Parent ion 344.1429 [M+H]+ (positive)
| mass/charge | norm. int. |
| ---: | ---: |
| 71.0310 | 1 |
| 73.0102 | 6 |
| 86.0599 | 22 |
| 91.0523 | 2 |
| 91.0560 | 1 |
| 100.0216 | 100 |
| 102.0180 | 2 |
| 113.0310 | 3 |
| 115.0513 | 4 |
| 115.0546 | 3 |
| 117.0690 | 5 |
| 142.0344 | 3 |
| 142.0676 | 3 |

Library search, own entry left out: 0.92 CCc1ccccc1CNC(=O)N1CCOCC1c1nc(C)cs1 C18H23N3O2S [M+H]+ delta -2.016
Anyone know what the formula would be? C18H21N3O2S
Structure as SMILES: Cc1csc(C2COCCN2C(=O)NCC2Cc3ccccc32)n1
Instrument: Bruker timsTOF Pro 2
CE: 60 eV
CCS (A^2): 175.8
